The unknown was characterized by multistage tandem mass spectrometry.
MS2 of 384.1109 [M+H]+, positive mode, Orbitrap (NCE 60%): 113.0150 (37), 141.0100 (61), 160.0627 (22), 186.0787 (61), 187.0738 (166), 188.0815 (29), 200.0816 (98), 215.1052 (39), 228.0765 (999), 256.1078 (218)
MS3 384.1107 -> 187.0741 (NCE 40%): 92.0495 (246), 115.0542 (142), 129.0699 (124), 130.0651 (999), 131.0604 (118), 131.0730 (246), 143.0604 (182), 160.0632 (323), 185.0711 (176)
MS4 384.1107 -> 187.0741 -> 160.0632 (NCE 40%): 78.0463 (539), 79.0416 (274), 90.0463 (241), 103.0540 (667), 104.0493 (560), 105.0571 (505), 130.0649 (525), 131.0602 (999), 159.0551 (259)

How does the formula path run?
C20H19ClN3O3+ -(C10H10ClO2)-> C10H9N3O+ -(CHN)-> C9H8N2O+
formula: C20H18ClN3O3
smiles: CCOc1ccc(-c2cccc(NC(=O)COc3ccc(Cl)cc3)c2)nn1
